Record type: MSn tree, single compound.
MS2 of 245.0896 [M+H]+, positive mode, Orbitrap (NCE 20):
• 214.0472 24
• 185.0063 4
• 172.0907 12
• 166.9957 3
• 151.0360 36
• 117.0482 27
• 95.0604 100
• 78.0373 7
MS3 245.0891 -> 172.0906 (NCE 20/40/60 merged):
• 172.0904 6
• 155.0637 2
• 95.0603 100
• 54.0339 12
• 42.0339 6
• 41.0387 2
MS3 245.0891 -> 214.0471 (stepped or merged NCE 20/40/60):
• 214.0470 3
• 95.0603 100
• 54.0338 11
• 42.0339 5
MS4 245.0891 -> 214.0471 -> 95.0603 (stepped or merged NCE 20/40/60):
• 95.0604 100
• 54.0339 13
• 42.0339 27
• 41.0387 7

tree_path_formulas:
C9H17N4S2+ -(C2H3NS)-> C7H14N3S+
C9H17N4S2+ -(CH5N)-> C8H12N3S2+ -(C3H5NS2)-> C5H7N2+
FORMULA	C9H16N4S2
CLASS	Azoles / Imidazoles
SMILES	CN=C(S)NCCSCc1nc[nH]c1C
NAME	Metiamide
